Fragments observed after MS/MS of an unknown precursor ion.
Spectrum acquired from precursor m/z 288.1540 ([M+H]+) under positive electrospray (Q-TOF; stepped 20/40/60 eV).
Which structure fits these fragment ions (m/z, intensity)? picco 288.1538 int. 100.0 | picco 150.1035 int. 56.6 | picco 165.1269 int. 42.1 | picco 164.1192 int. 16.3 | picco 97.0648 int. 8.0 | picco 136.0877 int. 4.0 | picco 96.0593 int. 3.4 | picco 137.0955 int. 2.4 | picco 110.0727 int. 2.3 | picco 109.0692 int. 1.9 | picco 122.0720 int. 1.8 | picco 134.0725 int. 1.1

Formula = C16H21N3S
Smiles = Cc1ccc(SCc2nnc3n2CC(C)(C)CC3)cc1
